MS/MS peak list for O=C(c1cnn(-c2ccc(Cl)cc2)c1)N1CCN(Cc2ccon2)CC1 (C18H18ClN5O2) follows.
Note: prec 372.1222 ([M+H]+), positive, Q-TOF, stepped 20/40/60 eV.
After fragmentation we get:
205.0169, 1.00 C10H6ClN2O+ / 372.1236, 0.18 C18H19ClN5O2+ / 150.0108, 0.08 / 142.0528, 0.08 C9H6N2+ / 111.0000, 0.04 C6H4Cl+ /
138.0108, 0.04 / 177.0220, 0.04 C9H6ClN2+ / 178.0059, 0.03 / 163.0065, 0.03 / 149.0155, 0.02 /
170.0480, 0.02 / 141.0453, 0.02 C9H5N2+ / 123.0001, 0.02
Collision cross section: 198.0
